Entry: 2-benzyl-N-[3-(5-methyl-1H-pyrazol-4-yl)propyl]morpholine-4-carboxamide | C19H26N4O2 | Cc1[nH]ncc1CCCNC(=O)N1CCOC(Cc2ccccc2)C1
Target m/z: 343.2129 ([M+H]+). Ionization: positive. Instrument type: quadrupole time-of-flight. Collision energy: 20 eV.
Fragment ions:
74.061		2
166.098		12
178.123		100
204.101		6
343.212		30
